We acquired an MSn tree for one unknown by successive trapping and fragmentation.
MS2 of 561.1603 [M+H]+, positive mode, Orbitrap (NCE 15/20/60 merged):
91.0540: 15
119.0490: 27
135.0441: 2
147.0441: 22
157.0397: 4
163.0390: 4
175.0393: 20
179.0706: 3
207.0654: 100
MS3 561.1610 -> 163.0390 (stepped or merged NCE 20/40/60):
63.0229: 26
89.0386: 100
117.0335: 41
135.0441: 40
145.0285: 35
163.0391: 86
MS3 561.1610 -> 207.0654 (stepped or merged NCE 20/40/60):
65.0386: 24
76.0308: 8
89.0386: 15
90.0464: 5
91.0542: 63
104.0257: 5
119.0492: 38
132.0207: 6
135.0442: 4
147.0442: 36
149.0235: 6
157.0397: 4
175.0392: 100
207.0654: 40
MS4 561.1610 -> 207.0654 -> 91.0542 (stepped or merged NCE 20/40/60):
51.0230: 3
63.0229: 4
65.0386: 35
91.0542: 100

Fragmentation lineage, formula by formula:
C27H29O13+ -(C18H22O10)-> C9H7O3+
C27H29O13+ -(C16H18O9)-> C11H11O4+ -(C4H4O4)-> C7H7+
- What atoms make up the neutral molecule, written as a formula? C27H28O13
- SMILES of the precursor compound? COc1cc(C=CC(=O)OC2C(O)CC(O)(C(=O)O)CC2OC(=O)C=Cc2ccc(O)c(O)c2)cc(OC)c1O
- Identify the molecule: 5-O-caffeoyl-4-O-sinapoylquinic acid
